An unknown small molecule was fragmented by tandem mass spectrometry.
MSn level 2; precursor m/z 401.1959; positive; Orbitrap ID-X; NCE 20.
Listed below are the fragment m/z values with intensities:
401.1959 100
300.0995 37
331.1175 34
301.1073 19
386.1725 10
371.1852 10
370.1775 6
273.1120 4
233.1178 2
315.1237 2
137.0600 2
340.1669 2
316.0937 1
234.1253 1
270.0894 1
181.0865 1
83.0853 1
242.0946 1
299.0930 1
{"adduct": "[M+H]+", "formula": "C23H28O6", "smiles": "COc1cc2c(c(OC)c1OC)-c1c(cc3c(c1OC)OCO3)CC(C)C(C)C2"}
